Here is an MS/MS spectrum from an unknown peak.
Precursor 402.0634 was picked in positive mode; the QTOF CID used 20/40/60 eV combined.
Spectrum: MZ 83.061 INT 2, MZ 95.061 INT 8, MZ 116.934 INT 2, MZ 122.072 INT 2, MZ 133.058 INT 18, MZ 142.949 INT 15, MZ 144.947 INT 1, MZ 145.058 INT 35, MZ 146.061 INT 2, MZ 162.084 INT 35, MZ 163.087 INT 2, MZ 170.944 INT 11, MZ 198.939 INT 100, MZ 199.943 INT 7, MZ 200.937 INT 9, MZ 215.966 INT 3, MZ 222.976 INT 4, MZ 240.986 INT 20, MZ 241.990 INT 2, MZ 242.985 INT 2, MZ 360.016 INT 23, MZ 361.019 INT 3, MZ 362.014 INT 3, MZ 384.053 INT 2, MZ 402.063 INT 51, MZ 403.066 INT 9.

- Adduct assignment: [M+H]+
- So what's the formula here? C16H18BrF2N3O2
- Suggested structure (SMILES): CC(C)Oc1cc(Br)ccc1C(=O)NCCc1nccn1C(F)F
- Chemical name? 4-bromo-N-{2-[1-(difluoromethyl)-1H-imidazol-2-yl]ethyl}-2-(propan-2-yloxy)benzamide
